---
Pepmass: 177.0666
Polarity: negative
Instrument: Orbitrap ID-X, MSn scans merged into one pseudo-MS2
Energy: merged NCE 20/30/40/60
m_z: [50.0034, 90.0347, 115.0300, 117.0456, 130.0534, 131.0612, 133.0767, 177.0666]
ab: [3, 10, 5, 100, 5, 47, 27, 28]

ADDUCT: [M-H]-
NEUTRAL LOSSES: CO2 (carbon dioxide) to 133.0767, CH2O2 (formic acid (or H2O + CO)) to 131.0612
FORMULA: C9H10N2O2
SMILES: n1cncc2c1CCC(C(=O)O)C2
